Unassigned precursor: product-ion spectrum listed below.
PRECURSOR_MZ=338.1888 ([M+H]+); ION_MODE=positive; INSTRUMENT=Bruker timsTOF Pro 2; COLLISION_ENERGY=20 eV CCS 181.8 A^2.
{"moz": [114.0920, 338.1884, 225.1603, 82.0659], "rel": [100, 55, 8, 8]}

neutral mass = 337.1802
precursor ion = C17H25FN3O3+
fragments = 114.0920 C6H12NO+, 82.0659 C5H8N+
formula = C17H24FN3O3
rdbe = 7
groups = amide, methoxy, tertiary amine, pyridine, piperidine, pyrrolidine, aryl fluoride
smiles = COC1CC(C(=O)N2CCC(Oc3ncccc3F)CC2)N(C)C1
name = 3-fluoro-2-({1-[(2S,4S)-4-methoxy-1-methylpyrrolidine-2-carbonyl]piperidin-4-yl}oxy)pyridine
